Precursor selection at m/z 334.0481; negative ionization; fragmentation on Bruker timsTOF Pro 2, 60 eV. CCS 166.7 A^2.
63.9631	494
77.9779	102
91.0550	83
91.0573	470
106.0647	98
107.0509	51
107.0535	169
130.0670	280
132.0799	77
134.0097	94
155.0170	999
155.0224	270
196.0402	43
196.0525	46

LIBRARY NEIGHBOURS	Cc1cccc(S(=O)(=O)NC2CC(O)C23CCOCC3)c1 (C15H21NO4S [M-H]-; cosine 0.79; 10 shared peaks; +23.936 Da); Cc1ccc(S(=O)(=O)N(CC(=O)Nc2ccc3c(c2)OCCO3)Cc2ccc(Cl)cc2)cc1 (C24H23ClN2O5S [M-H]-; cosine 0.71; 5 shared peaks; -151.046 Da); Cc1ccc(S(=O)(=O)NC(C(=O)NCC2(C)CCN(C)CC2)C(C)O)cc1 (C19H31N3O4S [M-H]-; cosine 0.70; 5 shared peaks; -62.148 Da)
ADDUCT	[M-H]-
FORMULA	C12H12F3N3O3S
FRAGMENTS	155.0170 C7H7O2S-, 91.0550 C7H7-, 63.9631 O2S-
SMILES	Cc1ccc(S(=O)(=O)NC(C)c2nc(C(F)(F)F)no2)cc1
